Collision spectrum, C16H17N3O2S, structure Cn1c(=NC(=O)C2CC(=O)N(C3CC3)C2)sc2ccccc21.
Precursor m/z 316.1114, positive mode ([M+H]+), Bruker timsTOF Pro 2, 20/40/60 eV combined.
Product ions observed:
Intense (above 30% of base peak) at m/z 165.049 / 191.028 / 219.059 / 247.054 / 259.054 / 316.113.
Moderate (5-30%) at m/z 150.026 / 177.049 / 287.086.
Faint (below 5%) at m/z 124.077 / 136.022 / 149.030 / 152.071 / 176.004 / 231.059 / 259.090.
Ion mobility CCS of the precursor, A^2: 170.3
